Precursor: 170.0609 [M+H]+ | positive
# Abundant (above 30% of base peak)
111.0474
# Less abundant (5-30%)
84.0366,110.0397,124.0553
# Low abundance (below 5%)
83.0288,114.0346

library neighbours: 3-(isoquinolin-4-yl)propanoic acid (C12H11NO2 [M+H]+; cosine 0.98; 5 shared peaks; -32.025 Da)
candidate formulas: C8H8FNO2 (-1.7 ppm), C3H9ClFN5 (+3.4 ppm)
formula: C8H8FNO2
precursor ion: C8H9FNO2+
smiles: O=C(O)CCc1cncc(F)c1
name: 3-(5-fluoropyridin-3-yl)propanoic acid
instrument: Orbitrap ID-X
collision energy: NCE 60
